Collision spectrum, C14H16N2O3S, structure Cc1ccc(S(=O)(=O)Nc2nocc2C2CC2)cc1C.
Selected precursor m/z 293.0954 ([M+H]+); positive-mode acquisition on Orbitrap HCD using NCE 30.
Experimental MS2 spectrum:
[79.054,13]; [95.060,47] [C5H7N2+]; [96.068,4] [C5H8N2+]; [103.054,6] [C8H7+]; [105.070,100] [C8H9+]; [107.085,4] [C8H11+]; [108.044,15] [C6H6NO+]; [120.081,4]; [123.080,92]; [124.063,7] [C6H8N2O+]; [133.076,60]; [152.053,3]; [153.037,2] [C8H9OS+]; [169.032,13] [C8H9O2S+]; [276.054,3]
